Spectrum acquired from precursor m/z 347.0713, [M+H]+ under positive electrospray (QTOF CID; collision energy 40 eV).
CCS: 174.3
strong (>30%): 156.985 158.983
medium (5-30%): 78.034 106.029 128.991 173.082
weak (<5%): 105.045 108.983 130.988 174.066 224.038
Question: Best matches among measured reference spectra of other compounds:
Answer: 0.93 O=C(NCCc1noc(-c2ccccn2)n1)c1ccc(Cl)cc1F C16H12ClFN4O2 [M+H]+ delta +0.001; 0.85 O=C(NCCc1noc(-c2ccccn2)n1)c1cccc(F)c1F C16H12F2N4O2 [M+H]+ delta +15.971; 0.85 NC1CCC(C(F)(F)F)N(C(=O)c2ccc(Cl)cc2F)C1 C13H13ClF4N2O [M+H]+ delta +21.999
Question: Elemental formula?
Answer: C16H12ClFN4O2
Question: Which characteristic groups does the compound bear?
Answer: amide, benzene ring, pyridine, aryl fluoride, aryl chloride
Question: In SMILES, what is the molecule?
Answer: C(=O)(NCCc1noc(-c2ccccn2)n1)c1cc(Cl)ccc1F
